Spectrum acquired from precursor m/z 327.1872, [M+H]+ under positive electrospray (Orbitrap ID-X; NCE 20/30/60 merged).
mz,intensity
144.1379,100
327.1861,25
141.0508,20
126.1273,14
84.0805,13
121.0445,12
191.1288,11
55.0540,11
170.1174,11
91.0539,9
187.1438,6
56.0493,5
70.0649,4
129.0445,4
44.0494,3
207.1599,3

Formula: C17H24F2N2O2
Smiles: N1(C(=O)NC(C)c2ccc(F)cc2F)CCC(CC)(CO)CC1
